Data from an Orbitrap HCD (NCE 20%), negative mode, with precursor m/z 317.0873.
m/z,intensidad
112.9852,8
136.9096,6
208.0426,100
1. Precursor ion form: [M-H]-
2. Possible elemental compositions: C15H15FN4OS (-1.5 ppm), C13H18O9 (-1.6 ppm), C15H21ClFO2P (-1.9 ppm), C8H12F2N10S (+3.3 ppm), C11H18ClF3N2O3 (-3.9 ppm); 32 CHNOPSFCl formulas within 5 ppm
3. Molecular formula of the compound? C15H15FN4OS
4. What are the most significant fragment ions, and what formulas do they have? 208.0426 C8H8N4OS-
5. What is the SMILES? CCCc1cc(=O)nc2[nH]nc(SCc3ccccc3F)n12
